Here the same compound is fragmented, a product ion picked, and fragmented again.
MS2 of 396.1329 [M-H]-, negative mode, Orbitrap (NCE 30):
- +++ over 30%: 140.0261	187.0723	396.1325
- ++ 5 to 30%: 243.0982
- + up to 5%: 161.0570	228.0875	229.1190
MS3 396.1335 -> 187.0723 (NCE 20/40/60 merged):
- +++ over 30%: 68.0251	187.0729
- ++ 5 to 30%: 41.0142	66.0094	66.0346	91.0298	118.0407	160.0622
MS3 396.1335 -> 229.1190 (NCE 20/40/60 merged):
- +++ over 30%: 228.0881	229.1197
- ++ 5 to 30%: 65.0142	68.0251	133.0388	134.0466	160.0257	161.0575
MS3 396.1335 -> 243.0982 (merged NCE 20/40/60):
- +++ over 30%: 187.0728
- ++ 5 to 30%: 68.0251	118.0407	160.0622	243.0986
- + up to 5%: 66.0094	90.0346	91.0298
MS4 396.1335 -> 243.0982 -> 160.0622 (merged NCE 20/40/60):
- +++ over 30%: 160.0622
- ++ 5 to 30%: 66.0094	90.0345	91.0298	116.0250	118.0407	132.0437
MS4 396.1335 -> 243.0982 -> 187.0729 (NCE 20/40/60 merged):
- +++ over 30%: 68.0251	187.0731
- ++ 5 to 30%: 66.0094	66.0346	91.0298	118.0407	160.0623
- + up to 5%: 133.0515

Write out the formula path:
C19H19ClN7O- -(C11H12ClNO)-> C8H7N6-
C19H19ClN7O- -(C8H6ClNO)-> C11H13N6-
C19H19ClN7O- -(C8H8ClN)-> C11H11N6O- -(C4H5NO)-> C7H6N5-
C19H19ClN7O- -(C8H8ClN)-> C11H11N6O- -(C3H4O)-> C8H7N6-
{"formula": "C19H20ClN7O", "smiles": "n1cncn1-c1ccc(N2CCCC(C(=O)Nc3ccc(C)cc3Cl)C2)nn1"}
